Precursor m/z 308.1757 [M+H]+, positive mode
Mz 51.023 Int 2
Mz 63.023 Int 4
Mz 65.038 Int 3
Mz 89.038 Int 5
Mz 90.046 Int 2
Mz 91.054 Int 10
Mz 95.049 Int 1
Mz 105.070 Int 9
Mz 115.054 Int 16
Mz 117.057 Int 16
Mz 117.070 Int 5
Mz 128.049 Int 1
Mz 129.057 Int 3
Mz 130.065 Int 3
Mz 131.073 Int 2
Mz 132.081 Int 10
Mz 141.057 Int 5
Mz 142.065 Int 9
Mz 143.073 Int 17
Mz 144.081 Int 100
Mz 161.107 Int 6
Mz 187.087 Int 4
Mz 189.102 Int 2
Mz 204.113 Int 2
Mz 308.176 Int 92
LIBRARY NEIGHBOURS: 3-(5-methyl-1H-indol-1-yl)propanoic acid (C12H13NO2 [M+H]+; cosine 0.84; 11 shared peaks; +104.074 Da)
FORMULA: C19H21N3O
FRAGMENTS: 144.081 C10H10N+; 143.073 C10H9N+; 115.054 C9H7+
SMILES: CC(NC(=O)N1CCC2Cc3ncccc3C21)c1ccccc1
INSTRUMENT: Orbitrap ID-X, MSn scans merged into one pseudo-MS2
COLLISION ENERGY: merged NCE 20/40/45/60
